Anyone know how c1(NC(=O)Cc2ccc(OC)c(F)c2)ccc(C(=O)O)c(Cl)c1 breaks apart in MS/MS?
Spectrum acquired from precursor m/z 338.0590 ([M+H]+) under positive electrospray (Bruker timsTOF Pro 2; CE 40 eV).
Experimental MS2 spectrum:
strong (>30%): 139.056 [C8H8FO+]
medium (5-30%): 92.050 [C6H6N+] 93.058 [C6H7N+] 128.026 [C6H7ClN+] 154.006
weak (<5%): 77.040 172.017
